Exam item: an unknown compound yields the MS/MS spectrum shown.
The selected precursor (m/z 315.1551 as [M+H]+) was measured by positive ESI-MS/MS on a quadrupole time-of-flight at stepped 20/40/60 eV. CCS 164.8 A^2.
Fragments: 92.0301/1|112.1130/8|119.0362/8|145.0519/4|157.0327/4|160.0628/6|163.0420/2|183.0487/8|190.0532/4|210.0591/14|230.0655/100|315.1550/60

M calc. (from [M+H]+): 315.1551 - 1.0073 = 314.1478 Da
10 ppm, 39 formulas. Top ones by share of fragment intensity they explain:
C13H17F3N6 +3.6 ppm, 88%
C10H24ClFN6S +7.2 ppm, 77%
C12H21F3N2O4 +7.9 ppm, 77%
C8H20F2N8OS +9.4 ppm, 78%
C13H17F3N6 was retained as the molecular formula: +3.6 ppm, RDBE 7, best fragment agreement.
Fragment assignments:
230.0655 C8H7F3N5+, loss of piperidine (C5H11N)
210.0591 C8H6F2N5+, loss of C5H12FN
183.0487 C7H5F2N4+, loss of C6H13FN2
119.0362 C5H3N4+, loss of C8H15F3N2
112.1130 C7H14N+, loss of C6H4F3N5
Which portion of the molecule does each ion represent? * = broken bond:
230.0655 *CCNc1nc(C(F)(F)F)nc2[nH]cnc12
119.0362 *c1nc(*)c2nc[nH]c2n1
112.1130 *CCN1CCCCC1
The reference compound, C(CNc1nc(C(F)(F)F)nc2[nH]cnc12)N1CCCCC1, has the formula C13H17F3N6.
